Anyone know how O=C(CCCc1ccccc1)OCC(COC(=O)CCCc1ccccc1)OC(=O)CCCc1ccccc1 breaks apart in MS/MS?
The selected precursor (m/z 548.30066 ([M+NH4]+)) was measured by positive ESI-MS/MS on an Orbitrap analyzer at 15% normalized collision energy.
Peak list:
MZ: [147.07983, 221.11681, 367.18985]
h: [267, 32, 1000]
label: ["C10H11O+", "C13H17O3+", "C23H27O4+"]
